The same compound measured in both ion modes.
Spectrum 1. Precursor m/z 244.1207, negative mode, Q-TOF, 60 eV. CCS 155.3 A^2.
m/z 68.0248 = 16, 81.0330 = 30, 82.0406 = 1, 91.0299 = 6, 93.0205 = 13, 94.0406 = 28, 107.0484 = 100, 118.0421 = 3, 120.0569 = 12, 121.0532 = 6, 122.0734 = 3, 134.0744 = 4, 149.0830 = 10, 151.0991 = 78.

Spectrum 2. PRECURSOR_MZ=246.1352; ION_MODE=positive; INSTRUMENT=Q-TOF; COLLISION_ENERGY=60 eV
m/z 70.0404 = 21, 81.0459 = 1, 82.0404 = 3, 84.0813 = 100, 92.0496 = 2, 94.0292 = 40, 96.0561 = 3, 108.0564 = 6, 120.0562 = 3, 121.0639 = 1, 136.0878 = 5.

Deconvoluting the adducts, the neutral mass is 245.1280 from 244.1207 as [M-H]-, 245.1279 from 246.1352 as [M+H]+.
Question: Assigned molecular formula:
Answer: C12H15N5O
Question: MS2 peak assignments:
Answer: from the [M+H]+ precursor, 136.0878 C7H10N3+; 108.0564 C5H6N3+; 94.0292 C5H4NO+; 84.0813 C5H10N+; 70.0404 C2H4N3+
Question: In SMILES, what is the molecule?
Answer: O=C(c1ccc[nH]1)N1CCCCC1c1nc[nH]n1
